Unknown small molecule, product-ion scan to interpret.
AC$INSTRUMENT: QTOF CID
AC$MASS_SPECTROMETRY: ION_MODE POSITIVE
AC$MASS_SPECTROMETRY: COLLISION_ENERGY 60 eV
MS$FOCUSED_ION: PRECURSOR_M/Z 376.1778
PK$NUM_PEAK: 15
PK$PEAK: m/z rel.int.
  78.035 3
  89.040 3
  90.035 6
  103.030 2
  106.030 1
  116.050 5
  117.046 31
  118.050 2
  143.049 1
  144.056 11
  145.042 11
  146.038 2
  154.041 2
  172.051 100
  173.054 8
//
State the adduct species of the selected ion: [M+H]+
Which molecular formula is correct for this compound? C21H21N5O2
Structure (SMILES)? CN(C(=O)c1cccnc1-n1cccn1)C1CCN(Cc2ccccc2)C1=O
Proposed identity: N-(1-benzyl-2-oxopyrrolidin-3-yl)-N-methyl-2-(1H-pyrazol-1-yl)pyridine-3-carboxamide
